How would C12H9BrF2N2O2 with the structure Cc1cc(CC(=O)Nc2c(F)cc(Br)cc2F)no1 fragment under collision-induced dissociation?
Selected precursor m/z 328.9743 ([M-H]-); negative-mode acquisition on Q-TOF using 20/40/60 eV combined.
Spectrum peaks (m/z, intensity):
78.919 100
82.029 14
96.046 12
288.962 88
310.967 26
Collision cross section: 164.3
